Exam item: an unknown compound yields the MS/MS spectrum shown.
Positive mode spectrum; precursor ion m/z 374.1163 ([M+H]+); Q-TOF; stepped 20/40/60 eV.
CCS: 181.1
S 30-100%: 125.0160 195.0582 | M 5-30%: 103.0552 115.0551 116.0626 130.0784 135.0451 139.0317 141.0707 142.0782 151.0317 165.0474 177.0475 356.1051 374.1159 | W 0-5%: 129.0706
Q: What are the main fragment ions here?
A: 195.0582 C11H12ClO+, 151.0317 C9H8Cl+, 125.0160 C7H6Cl+
Q: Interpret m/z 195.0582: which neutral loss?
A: C9H9NO3
Q: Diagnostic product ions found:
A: 125.0160 = chlorobenzyl
Q: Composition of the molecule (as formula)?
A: C20H20ClNO4
Q: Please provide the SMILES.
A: C1COCCC1(C(=O)NCc1cccc(C(=O)O)c1)c1ccccc1Cl
